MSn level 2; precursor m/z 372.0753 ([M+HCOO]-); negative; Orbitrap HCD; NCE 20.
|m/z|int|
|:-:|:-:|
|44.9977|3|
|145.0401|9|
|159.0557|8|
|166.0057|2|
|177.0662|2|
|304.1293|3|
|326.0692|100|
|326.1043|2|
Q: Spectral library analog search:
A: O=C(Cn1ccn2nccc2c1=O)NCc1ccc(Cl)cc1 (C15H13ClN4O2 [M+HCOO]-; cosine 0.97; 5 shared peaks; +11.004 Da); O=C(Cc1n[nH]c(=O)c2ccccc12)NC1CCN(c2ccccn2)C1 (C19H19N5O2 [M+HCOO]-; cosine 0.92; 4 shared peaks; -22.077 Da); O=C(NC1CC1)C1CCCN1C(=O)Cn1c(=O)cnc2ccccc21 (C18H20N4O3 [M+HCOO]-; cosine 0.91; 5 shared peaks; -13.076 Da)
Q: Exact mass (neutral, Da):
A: 327.0775
Q: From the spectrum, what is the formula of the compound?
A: C17H14ClN3O2
Q: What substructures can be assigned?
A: amide; benzene ring; pyrimidine; aryl chloride
Q: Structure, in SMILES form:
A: O=C(Cn1cnc2ccccc2c1=O)NCc1ccc(Cl)cc1
